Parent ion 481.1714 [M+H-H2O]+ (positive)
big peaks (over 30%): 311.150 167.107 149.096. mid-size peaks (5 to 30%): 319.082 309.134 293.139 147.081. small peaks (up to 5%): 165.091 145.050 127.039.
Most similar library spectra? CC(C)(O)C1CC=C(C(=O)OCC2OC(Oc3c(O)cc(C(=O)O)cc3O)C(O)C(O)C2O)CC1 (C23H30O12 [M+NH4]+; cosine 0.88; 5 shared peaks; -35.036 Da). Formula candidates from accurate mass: C23H30O12 (+1.9 ppm), C22H25F3N4O6 (+4.2 ppm), C14H33ClFN6O8P (-4.6 ppm), C12H32ClFN10O4S2 (+5.0 ppm); 194 CHNOPSFCl formulas within 5 ppm. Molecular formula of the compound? C23H30O12. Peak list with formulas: 319.082 C16H15O7+; 311.150 C16H23O6+; 309.134 C16H21O6+; 293.139 C16H21O5+; 167.107 C10H15O2+; 149.096 C10H13O+; 147.081 C10H11O+; 145.050 C6H9O4+. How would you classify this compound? Tannins / Hydrolyzable tannins. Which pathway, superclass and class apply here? Shikimates and Phenylpropanoids > Phenolic acids (C6-C1). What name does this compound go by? cypellocarpin A. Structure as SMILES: CC(C)(O)C1CC=C(C(=O)OCC2OC(Oc3cc(C(=O)O)cc(O)c3O)C(O)C(O)C2O)CC1. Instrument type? Orbitrap ID-X. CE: NCE 15.
